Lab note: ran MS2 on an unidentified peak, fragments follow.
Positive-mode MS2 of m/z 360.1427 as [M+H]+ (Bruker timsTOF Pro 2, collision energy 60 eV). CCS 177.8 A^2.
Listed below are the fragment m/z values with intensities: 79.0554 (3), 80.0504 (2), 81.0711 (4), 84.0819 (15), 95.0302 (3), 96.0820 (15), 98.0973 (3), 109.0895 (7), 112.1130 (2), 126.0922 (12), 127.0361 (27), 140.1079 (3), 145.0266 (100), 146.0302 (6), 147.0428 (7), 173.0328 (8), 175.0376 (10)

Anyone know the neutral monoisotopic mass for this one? 359.1344
Which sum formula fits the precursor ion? C17H21F3NO4+
Exercise: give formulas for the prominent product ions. 175.0376 C8H6F3O+, 145.0266 C7H4F3+, 126.0922 C7H12NO+, 96.0820 C6H10N+, 84.0819 C5H10N+
Q: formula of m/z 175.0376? C8H6F3O+
Precursor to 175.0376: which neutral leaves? C9H15NO3
What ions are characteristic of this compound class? 84.0819 = tetrahydropyridinium (piperidine type)
Which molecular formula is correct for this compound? C17H20F3NO4
Number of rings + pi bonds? 7
Substructures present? carboxylic acid, amide, benzene ring, piperidine, trifluoromethyl
Structure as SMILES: O=C(O)CCC1CCCN(C(=O)COc2cccc(C(F)(F)F)c2)C1
Assigned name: 3-(1-{2-[3-(trifluoromethyl)phenoxy]acetyl}piperidin-3-yl)propanoic acid
